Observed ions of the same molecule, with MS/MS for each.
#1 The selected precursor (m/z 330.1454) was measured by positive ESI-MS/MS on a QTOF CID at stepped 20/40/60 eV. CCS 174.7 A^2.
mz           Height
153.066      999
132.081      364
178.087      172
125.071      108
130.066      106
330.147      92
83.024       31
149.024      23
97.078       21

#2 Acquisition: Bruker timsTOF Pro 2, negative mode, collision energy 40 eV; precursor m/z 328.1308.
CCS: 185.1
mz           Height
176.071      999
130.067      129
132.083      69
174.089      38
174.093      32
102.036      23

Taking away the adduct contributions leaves 329.1381 from 330.1454 as [M+H]+; 329.1381 from 328.1308 as [M-H]-.
Molecular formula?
C17H19N3O4
Note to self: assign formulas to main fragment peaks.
from the [M-H]- precursor, 176.071 C10H10NO2-, 174.093 C11H12NO-, 132.083 C9H10N-, 130.067 C9H8N-
Proposed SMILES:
Cc1noc(CCCC(=O)N2Cc3ccccc3CC2C(=O)O)n1
